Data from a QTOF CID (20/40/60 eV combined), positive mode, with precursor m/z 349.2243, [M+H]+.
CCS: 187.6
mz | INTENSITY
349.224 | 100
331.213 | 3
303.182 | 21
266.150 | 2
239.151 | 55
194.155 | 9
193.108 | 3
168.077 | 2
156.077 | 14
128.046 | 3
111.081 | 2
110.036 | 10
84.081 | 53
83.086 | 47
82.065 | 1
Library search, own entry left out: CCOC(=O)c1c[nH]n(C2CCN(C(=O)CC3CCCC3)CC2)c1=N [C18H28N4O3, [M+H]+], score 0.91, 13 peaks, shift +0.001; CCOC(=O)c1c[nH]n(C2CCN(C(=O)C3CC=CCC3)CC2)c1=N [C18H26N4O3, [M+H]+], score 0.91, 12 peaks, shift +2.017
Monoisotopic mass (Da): 348.2161
Candidate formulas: C11H28N10OS (+0.6 ppm), C18H28N4O3 (+2.5 ppm), C18H36O2S2 (+3.9 ppm), C12H29N8O2P (+5.5 ppm), C11H25FN10O2 (+7.0 ppm); 21 CHNOPSFCl formulas within 10 ppm
Determine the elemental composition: C18H28N4O3
Sum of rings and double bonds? 7
Structure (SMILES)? CCOC(=O)c1c[nH]n(C2CCN(C(=O)C3CCCCC3)CC2)c1=N
